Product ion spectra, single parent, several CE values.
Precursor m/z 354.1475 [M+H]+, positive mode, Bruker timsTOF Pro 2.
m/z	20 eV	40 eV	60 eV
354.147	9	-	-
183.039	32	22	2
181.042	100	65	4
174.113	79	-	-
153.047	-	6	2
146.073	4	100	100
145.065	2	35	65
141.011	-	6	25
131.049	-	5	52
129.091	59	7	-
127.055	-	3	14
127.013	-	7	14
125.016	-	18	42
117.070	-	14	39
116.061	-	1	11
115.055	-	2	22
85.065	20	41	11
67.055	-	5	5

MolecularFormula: C18H24ClNO4. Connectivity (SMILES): CC(OCC1CCCO1)C(=O)NC1CCCOc2c(Cl)cccc21. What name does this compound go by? N-(9-chloro-2,3,4,5-tetrahydro-1-benzoxepin-5-yl)-2-[(oxolan-2-yl)methoxy]propanamide.
